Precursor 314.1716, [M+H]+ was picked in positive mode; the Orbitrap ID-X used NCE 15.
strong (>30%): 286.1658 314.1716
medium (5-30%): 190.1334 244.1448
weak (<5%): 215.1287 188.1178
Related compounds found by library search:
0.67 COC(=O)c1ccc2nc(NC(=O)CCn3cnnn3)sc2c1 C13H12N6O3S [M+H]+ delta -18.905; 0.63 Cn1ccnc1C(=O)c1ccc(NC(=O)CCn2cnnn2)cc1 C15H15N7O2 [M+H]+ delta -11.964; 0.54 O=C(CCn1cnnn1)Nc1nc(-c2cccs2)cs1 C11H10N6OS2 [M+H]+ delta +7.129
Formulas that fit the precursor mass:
C15H27N3S2 (-1.0 ppm), C15H19N7O (-2.5 ppm), C17H22F3NO (-3.3 ppm), C17H28ClNS (+3.9 ppm), C9H24ClN7O3 (+4.5 ppm); 15 CHNOPSFCl formulas within 5 ppm
So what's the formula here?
C15H19N7O
Identify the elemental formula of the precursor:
C15H20N7O+
Fragmentation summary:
244.1448 C14H18N3O+, 190.1334 C11H16N3+
Elucidated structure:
N(C(=O)CCn1cnnn1)c1ccc2c(c1)nc(C(C)C)n2C
